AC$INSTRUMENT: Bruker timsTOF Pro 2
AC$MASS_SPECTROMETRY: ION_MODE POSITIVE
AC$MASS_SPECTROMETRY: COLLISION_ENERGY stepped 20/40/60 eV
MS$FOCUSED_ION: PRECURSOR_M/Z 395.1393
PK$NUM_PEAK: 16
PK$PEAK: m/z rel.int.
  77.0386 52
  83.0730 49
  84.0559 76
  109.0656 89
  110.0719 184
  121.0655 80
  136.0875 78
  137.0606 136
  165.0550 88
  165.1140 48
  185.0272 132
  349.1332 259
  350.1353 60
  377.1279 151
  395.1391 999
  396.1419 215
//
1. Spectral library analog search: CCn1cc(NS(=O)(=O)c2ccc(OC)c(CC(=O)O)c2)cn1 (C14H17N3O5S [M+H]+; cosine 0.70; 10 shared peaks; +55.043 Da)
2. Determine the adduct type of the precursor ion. [M+H]+
3. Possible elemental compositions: C19H32Cl2S2 (-0.6 ppm), C17H22N4O5S (+2.4 ppm), C19H19N6O2P (+3.3 ppm), C26H16F2N2 (+9.8 ppm); 156 CHNOPSFCl formulas within 10 ppm
4. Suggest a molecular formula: C17H22N4O5S
5. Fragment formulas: 377.1279 C17H21N4O4S+, 349.1332 C16H21N4O3S+, 185.0272 C8H9O3S+, 165.0550 C9H9O3+, 137.0606 C8H9O2+, 121.0655 C8H9O+, 110.0719 C5H8N3+, 109.0656 C7H9O+
6. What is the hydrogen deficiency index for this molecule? 9
7. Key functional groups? carboxylic acid, methoxy, sulfonamide, benzene ring, piperidine
8. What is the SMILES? c1(CC(=O)O)cc(S(=O)(=O)N2CCCC(c3nncn3C)C2)ccc1OC
9. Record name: 2-(2-methoxy-5-{[3-(4-methyl-4H-1,2,4-triazol-3-yl)piperidin-1-yl]sulfonyl}phenyl)acetic acid
